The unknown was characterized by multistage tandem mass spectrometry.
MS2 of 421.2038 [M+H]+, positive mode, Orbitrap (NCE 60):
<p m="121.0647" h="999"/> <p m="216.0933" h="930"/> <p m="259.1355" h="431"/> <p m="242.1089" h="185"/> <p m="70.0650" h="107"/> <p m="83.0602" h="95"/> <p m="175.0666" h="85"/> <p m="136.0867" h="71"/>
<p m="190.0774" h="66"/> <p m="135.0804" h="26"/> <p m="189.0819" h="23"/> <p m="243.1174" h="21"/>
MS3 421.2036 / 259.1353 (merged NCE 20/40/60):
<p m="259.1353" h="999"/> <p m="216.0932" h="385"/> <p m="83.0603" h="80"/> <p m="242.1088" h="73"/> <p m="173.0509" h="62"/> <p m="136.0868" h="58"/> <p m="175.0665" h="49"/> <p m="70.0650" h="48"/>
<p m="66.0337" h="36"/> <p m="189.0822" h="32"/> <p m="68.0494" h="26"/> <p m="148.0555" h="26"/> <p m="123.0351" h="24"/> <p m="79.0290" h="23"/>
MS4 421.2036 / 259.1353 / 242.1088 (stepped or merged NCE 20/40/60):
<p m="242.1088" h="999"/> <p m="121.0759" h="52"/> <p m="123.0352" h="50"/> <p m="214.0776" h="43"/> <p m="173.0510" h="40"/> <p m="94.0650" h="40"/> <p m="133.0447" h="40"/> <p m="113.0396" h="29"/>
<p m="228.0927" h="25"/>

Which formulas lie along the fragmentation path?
C24H26FN4O2+, minus C10H10O2 gives C14H16FN4+, minus H3N gives C14H13FN3+
{"formula": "C24H25FN4O2", "smiles": "COc1ccc(CCC(=O)N2CCN(c3ccc(-c4ccc(F)cc4)nn3)CC2)cc1"}
